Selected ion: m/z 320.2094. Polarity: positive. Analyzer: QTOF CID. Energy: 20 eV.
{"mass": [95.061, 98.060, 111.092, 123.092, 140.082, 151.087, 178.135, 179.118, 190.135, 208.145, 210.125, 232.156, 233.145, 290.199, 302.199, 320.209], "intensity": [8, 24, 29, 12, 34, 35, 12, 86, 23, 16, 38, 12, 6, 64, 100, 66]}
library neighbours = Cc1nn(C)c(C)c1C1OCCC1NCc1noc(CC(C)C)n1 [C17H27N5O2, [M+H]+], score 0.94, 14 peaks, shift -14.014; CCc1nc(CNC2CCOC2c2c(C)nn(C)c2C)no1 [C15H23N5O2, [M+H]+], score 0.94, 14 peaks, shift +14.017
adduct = [M+H]+
formula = C16H25N5O2
precursor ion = C16H26N5O2+
smiles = CCCc1nc(CNC2CCOC2c2c(C)nn(C)c2C)no1
